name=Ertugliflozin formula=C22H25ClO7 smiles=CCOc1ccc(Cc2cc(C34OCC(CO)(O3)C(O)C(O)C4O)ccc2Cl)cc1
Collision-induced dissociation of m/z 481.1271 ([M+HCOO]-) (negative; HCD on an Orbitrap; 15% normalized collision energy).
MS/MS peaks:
```text
> 44.9977 [32]
> 257.0057 [10]
> 303.0789 [15]
> 435.1199 [100]
> 481.1259 [29]
```
